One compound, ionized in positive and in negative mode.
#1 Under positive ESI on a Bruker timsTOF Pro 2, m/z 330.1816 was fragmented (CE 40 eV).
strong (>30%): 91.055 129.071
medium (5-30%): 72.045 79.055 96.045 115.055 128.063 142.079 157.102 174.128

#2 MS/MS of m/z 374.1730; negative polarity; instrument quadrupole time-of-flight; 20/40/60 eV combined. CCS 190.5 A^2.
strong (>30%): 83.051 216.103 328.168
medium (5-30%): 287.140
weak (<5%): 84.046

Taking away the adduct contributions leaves 329.1743 from 330.1816 as [M+H]+; 329.1748 from 374.1730 as [M+HCOO]-.
- Proposed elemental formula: C18H23N3O3
- Top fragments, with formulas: from the [M+HCOO]- precursor, 328.168 C18H22N3O3-, 287.140 C16H19N2O3-, 216.103 C13H14NO2-, 83.051 C5H7O-
- Enter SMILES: Cc1noc(C)c1NC(=O)NC(c1ccccc1)C1(CO)CCC1
